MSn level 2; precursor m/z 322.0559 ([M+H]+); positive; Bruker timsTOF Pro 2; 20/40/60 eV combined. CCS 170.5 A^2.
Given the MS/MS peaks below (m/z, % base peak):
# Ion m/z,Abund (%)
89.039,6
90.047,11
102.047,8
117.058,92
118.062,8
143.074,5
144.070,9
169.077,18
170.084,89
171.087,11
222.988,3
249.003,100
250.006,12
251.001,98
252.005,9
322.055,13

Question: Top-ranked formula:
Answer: C14H16BrN3O
Question: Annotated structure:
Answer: CCC(=O)NC(C)c1nc(-c2ccc(Br)cc2)c[nH]1
Question: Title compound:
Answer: N-{1-[4-(4-bromophenyl)-1H-imidazol-2-yl]ethyl}propanamide
